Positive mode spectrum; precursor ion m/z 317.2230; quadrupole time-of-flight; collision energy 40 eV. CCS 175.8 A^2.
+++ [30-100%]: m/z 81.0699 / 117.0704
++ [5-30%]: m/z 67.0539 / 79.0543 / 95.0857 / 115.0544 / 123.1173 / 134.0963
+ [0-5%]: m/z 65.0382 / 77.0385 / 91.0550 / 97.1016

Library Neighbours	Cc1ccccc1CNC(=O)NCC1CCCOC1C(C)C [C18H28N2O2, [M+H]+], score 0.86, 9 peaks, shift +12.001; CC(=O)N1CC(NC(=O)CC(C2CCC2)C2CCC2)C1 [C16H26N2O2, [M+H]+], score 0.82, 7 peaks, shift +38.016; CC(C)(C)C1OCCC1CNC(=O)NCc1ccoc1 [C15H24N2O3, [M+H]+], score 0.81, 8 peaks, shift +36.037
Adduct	[M+H]+
Neutral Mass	316.2151
Formula	C19H28N2O2
Groups	alcohol; urea; benzene ring
Smiles	CC(CCO)C1(CNC(=O)NC2Cc3ccccc3C2)CCC1
